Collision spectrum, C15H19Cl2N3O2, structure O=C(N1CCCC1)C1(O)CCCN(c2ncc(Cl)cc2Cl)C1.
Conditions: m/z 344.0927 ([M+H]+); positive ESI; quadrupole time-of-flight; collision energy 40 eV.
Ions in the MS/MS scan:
174.9829:100 245.0247:53 98.0602:20 255.0092:16 227.0147:15 72.0818:8 188.9983:3 216.9940:3
